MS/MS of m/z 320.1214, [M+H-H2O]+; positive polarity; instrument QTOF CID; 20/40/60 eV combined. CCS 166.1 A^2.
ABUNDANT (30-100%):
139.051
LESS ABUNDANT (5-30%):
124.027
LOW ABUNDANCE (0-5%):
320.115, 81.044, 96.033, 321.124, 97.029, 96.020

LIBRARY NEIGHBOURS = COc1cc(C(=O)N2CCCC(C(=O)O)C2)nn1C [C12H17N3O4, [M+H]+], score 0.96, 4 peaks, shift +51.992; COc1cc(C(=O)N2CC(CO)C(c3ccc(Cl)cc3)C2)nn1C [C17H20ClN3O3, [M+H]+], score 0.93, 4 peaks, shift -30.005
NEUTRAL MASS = 337.1238
CANDIDATE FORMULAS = C18H21ClFNO2 (+0.6 ppm), C13H24ClF4NS (-2.1 ppm), C16H17F2N3O3 (+2.6 ppm); 59 CHNOPSFCl formulas within 10 ppm
FORMULA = C16H17F2N3O3
SMILES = COc1cc(C(=O)N2CC(O)CC2c2ccc(F)c(F)c2)nn1C
NAME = 5-(3,4-difluorophenyl)-1-(5-methoxy-1-methyl-1H-pyrazole-3-carbonyl)pyrrolidin-3-ol
